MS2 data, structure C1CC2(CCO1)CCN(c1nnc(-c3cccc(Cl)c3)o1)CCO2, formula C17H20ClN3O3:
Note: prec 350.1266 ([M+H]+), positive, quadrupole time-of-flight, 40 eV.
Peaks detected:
**low** 153.022 [C7H6ClN2+]
**mid** 81.070 [C6H9+], 111.000 [C6H4Cl+], 187.075, 240.054 [C10H11ClN3O2+], 252.054 [C11H11ClN3O2+]
**high** 179.001 [C8H4ClN2O+], 222.043 [C10H9ClN3O+]
CCS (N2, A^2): 187.8
